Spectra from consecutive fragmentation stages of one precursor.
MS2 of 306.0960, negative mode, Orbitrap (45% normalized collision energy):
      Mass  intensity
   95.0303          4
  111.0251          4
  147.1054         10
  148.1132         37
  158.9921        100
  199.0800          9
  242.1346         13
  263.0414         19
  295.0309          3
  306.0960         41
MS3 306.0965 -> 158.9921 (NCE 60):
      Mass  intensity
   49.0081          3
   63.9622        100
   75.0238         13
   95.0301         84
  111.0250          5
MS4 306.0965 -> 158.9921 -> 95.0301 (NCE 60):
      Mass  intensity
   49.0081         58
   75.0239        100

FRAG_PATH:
C16H17FNO2S- -(C10H13N)-> C6H4FO2S- -(O2S)-> C6H4F-
Q: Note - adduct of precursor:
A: [M-H]-
Q: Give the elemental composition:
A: C16H18FNO2S
Q: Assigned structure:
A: CCCCc1ccc(NS(=O)(=O)c2ccc(F)cc2)cc1
